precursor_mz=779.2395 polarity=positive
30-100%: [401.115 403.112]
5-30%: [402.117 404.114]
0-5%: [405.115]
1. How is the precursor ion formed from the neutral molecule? [2M+Na]+
2. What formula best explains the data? C21H19ClN4O
3. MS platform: Bruker timsTOF Pro 2
4. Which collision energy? stepped 20/40/60 eV
5. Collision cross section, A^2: 264.4
